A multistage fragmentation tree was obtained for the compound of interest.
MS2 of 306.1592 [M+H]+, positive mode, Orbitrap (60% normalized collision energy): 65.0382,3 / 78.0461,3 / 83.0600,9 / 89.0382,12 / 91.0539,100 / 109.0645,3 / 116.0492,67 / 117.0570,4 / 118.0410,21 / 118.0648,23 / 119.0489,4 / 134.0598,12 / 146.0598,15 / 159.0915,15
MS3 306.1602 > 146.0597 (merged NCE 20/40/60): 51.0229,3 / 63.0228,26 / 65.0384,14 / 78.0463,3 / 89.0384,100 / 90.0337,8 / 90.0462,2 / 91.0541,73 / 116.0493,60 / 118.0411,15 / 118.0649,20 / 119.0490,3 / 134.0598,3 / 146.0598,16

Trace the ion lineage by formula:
C19H20N3O+ -(C10H12N2)-> C9H8NO+
Formula: C19H19N3O
Smiles: COc1ccccc1C(C#N)N1N=C(C)CC1c1ccccc1
